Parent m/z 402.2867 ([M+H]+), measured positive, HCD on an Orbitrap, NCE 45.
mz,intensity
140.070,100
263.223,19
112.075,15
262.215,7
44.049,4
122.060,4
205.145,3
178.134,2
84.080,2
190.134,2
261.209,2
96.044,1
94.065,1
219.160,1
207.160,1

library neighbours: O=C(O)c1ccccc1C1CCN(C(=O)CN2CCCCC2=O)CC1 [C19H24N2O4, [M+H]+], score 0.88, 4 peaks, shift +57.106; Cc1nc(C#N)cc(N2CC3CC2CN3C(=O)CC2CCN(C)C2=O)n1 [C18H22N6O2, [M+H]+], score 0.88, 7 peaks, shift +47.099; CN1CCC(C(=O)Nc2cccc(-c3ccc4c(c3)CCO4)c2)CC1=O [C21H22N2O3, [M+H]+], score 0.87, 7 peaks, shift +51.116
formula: C22H35N5O2
precursor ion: C22H36N5O2+
diagnostic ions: 84.080 = tetrahydropyridinium (piperidine type)
groups: amide, lactam, piperidine, pyrimidine
smiles: Cc1cc(CN(CC(C)C)C(=O)C2CCN(C)C(=O)C2)nc(N2CCCCC2)n1
